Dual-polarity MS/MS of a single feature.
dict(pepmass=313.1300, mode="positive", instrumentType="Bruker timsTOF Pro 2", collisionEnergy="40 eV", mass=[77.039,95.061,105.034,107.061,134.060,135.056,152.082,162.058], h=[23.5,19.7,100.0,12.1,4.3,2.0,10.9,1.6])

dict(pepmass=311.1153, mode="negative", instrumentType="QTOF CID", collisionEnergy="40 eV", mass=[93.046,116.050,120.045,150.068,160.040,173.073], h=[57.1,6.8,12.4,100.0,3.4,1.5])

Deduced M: 312.1227 from 313.1300 as [M+H]+, 312.1226 from 311.1153 as [M-H]-.
1. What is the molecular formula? C16H16N4O3
2. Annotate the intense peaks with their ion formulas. from the [M-H]- precursor, 160.040 C9H6NO2-; 150.068 C7H8N3O-; 120.045 C7H6NO-; 116.050 C8H6N-; 93.046 C5H5N2-
3. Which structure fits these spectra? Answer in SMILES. O=C(CNC(=O)c1ccccc1)NCC(=O)Nc1cccnc1
